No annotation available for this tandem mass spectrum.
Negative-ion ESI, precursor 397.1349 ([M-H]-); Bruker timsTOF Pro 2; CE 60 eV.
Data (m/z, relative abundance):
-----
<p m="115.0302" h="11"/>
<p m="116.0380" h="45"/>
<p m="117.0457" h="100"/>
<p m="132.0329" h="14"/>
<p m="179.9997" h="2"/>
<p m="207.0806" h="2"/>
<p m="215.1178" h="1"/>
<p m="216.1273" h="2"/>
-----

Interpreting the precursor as [M-H]- gives M = 397.1349 + 1.0073, i.e. 398.1422 Da.
formula_candidates=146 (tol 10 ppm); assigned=C20H22N4O3S; error=+2.3 ppm; rdbe=12
Sub-formulas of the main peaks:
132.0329 C7H4N2O-, loss of C13H17N2O2S
117.0457 C7H5N2-, loss of C13H16N2O3S
116.0380 C7H4N2-, loss of C13H17N2O3S
115.0302 C7H3N2-, loss of C13H18N2O3S
Explained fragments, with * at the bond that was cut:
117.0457 *c1c[nH]c2ncccc12
116.0380 *c1c[nH]c2ncccc12
115.0302 *c1c[nH]c2ncccc12
The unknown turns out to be N-[4-(2-methylpiperidine-1-carbonyl)phenyl]-1H-pyrrolo[2,3-b]pyridine-3-sulfonamide; its formula is C20H22N4O3S and its SMILES is CC1CCCCN1C(=O)c1ccc(NS(=O)(=O)c2c[nH]c3ncccc23)cc1.
Stereoisomers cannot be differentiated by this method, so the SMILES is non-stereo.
